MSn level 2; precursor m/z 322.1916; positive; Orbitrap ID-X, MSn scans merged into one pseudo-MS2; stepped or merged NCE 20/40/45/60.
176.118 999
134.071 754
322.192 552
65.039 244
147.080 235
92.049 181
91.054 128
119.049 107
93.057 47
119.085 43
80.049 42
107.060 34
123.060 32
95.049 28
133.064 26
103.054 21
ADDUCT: [M+H]+
CANDIDATE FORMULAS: C12H25ClFN7 (-0.2 ppm), C20H23N3O (+0.7 ppm), C10H21F2N9O (+1.9 ppm), C12H27N5O3S (+2.7 ppm), C18H28NO2P (-4.5 ppm); 8 CHNOPSFCl formulas within 5 ppm
FORMULA: C20H23N3O
SMILES: C=CCc1cccc(CNc2nc3ccccc3n2CCC)c1O
